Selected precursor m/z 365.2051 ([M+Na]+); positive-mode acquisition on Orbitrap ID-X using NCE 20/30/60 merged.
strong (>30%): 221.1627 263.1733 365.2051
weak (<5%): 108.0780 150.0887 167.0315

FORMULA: C17H30N2O5
SMILES: CCOC(=O)C1OC1C(=O)NC(CC(C)C)C(=O)NCCC(C)C
NAME: Aloxistatin
